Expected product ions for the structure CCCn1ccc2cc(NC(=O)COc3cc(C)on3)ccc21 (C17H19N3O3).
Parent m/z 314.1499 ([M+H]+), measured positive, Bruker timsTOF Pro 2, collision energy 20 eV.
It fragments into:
above 30% of base peak:
215.118 [C13H15N2O+]; 140.035 [C6H6NO3+]
5-30%:
112.040 [C5H6NO2+]; 173.071 [C10H9N2O+]; 212.119; 314.151 [C17H20N3O3+]; 172.063 [C10H8N2O+]; 187.124 [C12H15N2+]; 187.087 [C11H11N2O+]
below 5%:
213.114; 145.077 [C9H9N2+]; 100.040 [C4H6NO2+]
CCS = 179.9
